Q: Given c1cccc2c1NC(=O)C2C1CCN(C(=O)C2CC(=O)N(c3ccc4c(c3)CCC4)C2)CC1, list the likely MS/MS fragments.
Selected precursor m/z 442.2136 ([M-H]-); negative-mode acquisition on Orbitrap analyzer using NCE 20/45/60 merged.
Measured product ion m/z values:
peaks = [(98.0244,0.37,"C4H4NO2-"),(110.0246,0.07,"C5H4NO2-"),(131.0372,0.51,"C8H5NO-"),(132.0451,0.23,"C8H6NO-"),(132.0814,0.04,"C9H10N-"),(158.0607,0.51,"C10H8NO-"),(170.0609,0.05,"C11H8NO-"),(186.0922,0.18,"C12H12NO-"),(198.0923,0.06,"C13H12NO-"),(215.1188,1.00,"C13H15N2O-"),(283.1456,0.12,"C17H19N2O2-"),(442.2137,0.62,"C27H28N3O3-")]
